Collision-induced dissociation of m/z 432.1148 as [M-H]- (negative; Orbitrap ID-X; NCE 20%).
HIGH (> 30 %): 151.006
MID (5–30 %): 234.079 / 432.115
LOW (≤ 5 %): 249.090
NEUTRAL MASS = 433.1229
CANDIDATE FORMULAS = C24H20ClF4N (+0.1 ppm), C19H18ClF2N7O (-2.0 ppm), C17H27Cl2F2NO5 (-3.1 ppm), C12H24ClF4N3O7 (-4.2 ppm); 111 CHNOPSFCl formulas within 5 ppm
FORMULA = C19H18ClF2N7O
SMILES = O=C(Nc1c(F)cccc1F)N1CCN(Cc2nnnn2-c2ccc(Cl)cc2)CC1
